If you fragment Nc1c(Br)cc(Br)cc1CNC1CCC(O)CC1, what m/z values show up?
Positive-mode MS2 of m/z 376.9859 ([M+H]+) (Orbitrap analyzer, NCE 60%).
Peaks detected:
# high
261.886, 182.968
# mid
81.070, 104.049
# low
181.960, 116.107
